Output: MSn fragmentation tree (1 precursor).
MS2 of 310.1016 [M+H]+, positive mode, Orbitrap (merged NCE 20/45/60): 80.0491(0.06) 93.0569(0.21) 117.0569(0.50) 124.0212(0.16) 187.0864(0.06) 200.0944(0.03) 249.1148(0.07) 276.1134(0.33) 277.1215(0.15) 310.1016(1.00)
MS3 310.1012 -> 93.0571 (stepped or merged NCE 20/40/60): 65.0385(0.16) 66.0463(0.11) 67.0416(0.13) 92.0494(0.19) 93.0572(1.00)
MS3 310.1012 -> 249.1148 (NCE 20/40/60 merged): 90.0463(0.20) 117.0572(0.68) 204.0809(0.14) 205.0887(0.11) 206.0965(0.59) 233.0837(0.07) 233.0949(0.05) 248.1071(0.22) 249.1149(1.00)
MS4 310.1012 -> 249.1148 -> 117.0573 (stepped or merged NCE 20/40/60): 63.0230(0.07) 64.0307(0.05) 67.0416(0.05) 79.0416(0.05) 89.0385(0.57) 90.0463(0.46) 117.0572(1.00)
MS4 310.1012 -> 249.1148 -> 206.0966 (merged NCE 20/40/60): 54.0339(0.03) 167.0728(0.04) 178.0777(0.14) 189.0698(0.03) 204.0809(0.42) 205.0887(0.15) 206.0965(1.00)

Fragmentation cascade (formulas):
C17H16N3OS+ -(C11H9N2OS)-> C6H7N+
1. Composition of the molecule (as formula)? C17H15N3OS
2. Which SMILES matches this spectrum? O(C)c1cccc(-c2ccc(SCc3ccncc3)nn2)c1
